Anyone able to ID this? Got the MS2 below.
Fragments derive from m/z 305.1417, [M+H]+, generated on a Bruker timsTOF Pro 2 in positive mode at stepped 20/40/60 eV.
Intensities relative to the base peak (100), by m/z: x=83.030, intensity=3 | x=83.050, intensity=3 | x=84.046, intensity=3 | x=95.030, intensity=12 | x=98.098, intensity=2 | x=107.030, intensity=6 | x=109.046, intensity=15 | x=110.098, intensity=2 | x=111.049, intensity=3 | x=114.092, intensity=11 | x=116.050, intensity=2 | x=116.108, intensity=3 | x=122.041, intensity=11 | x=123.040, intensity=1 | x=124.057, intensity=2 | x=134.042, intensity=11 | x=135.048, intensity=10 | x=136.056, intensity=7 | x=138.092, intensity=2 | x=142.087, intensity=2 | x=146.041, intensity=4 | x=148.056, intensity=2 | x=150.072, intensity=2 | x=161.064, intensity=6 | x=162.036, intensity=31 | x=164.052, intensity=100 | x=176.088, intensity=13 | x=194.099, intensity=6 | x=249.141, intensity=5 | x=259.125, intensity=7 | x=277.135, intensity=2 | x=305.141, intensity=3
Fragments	116.108 C6H14NO+, 114.092 C6H12NO+, 109.046 C7H6F+, 95.030 C6H4F+, 84.046 C4H6NO+
Diagnostic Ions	109.046 = fluorobenzyl
Formula	C15H17FN4O2
Rdbe	9
Smiles	CC1CN(C(=O)c2cn(-c3ccc(F)cc3)nn2)CC(C)O1
